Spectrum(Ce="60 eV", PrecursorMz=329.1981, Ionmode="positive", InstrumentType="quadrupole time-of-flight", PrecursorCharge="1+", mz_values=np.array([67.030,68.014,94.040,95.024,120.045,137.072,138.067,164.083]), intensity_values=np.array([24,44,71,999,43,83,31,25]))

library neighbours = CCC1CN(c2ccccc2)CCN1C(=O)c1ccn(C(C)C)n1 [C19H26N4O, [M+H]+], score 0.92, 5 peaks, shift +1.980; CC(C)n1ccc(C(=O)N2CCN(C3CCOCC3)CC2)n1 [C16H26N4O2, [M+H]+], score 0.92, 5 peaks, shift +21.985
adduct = [M+H]+
neutral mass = 328.1899
formula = C18H24N4O2
precursor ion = C18H25N4O2+
fragments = 137.072 C7H9N2O+, 95.024 C4H3N2O+, 94.040 C4H4N3+
rdbe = 9
groups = amide, methoxy, aniline nitrogen, benzene ring, piperazine, imidazole
smiles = COc1ccccc1N1CCN(C(=O)c2cn(C(C)C)cn2)CC1
